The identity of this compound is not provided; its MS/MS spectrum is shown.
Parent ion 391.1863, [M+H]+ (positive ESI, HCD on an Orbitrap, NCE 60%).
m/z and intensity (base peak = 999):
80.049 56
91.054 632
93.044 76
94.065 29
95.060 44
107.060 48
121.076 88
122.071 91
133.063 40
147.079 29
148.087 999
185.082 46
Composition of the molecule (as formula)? C21H22N6O2
Identify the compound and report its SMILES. Cc1ccc(N2CC(N(C)C(=O)c3ccc(=O)n(Cc4ccccc4)n3)C2)nn1
